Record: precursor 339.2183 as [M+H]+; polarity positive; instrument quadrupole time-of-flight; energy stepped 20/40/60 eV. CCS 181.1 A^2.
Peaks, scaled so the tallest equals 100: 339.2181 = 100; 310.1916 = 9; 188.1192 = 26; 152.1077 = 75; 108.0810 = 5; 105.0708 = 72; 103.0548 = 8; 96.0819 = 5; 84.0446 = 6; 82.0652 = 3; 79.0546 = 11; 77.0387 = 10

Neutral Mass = 338.2107
Precursor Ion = C20H27N4O+
Fragments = 310.1916 C19H24N3O+, 188.1192 C11H14N3+, 152.1077 C9H14NO+, 105.0708 C8H9+, 103.0548 C8H7+, 84.0446 C4H6NO+, 79.0546 C6H7+, 77.0387 C6H5+
Diagnostic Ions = 77.0387 = phenyl
Formula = C20H26N4O
Rdbe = 10
Groups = amide, secondary amine, benzene ring, piperidine, pyrazole
Name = (1R,2S)-N-[1-(2-phenylethyl)-1H-pyrazol-5-yl]-2-(piperidin-4-yl)cyclopropane-1-carboxamide
Smiles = O=C(Nc1ccnn1CCc1ccccc1)C1CC1C1CCNCC1
